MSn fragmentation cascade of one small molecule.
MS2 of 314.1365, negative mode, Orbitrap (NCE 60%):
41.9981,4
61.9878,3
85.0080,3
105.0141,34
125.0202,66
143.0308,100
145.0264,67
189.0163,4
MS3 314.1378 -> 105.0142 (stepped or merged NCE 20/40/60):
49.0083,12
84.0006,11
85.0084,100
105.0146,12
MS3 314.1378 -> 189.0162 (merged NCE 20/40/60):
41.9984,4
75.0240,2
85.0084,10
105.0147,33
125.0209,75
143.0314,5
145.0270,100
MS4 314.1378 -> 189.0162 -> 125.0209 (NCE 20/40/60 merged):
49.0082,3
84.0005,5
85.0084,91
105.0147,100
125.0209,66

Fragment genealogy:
C16H19F3NO2- -(C9H17F2NO2)-> C7H2F-
PRECURSOR_TYPE: [M-H]-
Chemical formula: C16H20F3NO2
Resolved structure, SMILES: CC(C)(NC(=O)c1ccc(C(F)F)c(F)c1)C1CCOCC1
